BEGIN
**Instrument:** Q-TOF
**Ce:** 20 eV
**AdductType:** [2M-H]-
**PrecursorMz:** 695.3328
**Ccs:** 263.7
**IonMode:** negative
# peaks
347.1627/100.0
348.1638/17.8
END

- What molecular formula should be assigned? C19H20N6O
- Which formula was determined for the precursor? C38H39N12O2-
- Main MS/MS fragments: 347.1627 C19H19N6O-
